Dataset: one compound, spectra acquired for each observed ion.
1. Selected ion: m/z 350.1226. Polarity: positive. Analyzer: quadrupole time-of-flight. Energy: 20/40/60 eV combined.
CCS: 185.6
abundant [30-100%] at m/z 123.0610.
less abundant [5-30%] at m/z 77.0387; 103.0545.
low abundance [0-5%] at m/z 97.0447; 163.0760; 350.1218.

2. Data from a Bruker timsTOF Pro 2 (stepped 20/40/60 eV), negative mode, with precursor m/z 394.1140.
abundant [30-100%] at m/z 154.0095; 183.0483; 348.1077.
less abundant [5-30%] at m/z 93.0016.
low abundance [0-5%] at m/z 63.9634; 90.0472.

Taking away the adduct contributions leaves 349.1153 from 350.1226 as [M+H]+, 349.1158 from 394.1140 as [M+HCOO]-.
Q: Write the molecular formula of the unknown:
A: C18H20FNO3S
Q: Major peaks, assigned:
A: from the [M+H]+ precursor, 123.0610 C8H8F+, 103.0545 C8H7+, 77.0387 C6H5+
Q: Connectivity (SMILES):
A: CCS(=O)(=O)c1cccc(CC(=O)NCc2ccc(C)c(F)c2)c1
